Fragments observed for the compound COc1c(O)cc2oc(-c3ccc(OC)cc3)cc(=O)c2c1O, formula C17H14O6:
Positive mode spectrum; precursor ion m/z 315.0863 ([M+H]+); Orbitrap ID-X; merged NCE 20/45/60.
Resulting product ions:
Major [> 30 %]	300.0627 / 315.0863
Moderate [5–30 %]	133.0648 / 135.0440 / 140.0104 / 168.0053 / 186.0159
Minor [≤ 5 %]	112.0155 / 257.0446 / 272.0681
